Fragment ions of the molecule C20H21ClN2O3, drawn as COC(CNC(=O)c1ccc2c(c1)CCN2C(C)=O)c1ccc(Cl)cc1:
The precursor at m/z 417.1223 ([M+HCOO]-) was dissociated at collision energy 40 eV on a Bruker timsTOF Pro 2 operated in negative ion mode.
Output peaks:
m/z | intensidade | atribuição
:-: | :-: | :-:
140.0027 | 0.02 | C7H5ClO-
150.0108 | 0.13 | C8H5ClN-
153.0102 | 0.16 | 
173.0904 | 0.04 | 
203.0794 | 0.09 | 
297.0803 | 0.02 | C17H14ClN2O-
312.0807 | 0.02 | 
339.0906 | 1.00 | C19H16ClN2O2-
371.1137 | 0.23 | C20H20ClN2O3-
CCS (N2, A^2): 203.8
